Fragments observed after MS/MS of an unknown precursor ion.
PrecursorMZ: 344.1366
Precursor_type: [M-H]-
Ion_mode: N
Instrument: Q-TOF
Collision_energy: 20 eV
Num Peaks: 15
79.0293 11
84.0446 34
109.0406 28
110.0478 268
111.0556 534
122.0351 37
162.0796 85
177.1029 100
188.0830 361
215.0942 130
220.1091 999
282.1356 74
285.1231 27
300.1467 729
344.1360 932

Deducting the [M-H]- adduct from the precursor gives 344.1366 + 1.0073 = 345.1439 Da.
Filtering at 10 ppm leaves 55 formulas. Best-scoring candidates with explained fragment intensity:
C16H19N5O4 +0.5 ppm, 100%
C10H20N9O3P +3.5 ppm, 100%
C14H24N3O5P -4.3 ppm, 100%
Result: C16H19N5O4 (+0.5 ppm, RDBE 10). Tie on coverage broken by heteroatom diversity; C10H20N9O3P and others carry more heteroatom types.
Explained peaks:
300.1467 C15H18N5O2-, loss of carbon dioxide (CO2)
282.1356 C15H16N5O-, loss of CH2O3
220.1091 C11H14N3O2-, loss of C5H4N2O2
188.0830 C10H10N3O-, loss of C6H8N2O3
177.1029 C10H13N2O-, loss of C6H5N3O3
122.0351 C5H4N3O-, loss of C11H14N2O3
111.0556 C5H7N2O-, loss of C11H11N3O3
On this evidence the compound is 5-({1-[5-(propan-2-yl)-1,2,4-oxadiazol-3-yl]cyclopentyl}carbamoyl)pyrazine-2-carboxylic acid (C16H19N5O4), SMILES CC(C)c1nc(C2(NC(=O)c3cnc(C(=O)O)cn3)CCCC2)no1.
